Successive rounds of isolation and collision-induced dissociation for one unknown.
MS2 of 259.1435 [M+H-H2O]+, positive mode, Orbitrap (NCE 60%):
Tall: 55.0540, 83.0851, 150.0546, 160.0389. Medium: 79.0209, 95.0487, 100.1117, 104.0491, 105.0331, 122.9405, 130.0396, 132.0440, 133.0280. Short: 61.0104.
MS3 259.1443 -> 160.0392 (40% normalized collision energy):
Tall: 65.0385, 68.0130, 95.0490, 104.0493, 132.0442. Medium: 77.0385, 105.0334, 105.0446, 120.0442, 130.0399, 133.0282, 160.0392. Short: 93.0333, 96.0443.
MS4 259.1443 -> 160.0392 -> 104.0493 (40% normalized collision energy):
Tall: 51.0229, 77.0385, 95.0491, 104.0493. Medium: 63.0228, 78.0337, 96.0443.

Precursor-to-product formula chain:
C15H19N2O2+ -(C6H13N)-> C9H6NO2+ -(C2O2)-> C7H6N+
Question: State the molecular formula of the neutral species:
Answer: C15H20N2O3
Question: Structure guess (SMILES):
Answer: CC(C)(O)C(C)(C)NC(=O)Cc1noc2ccccc12
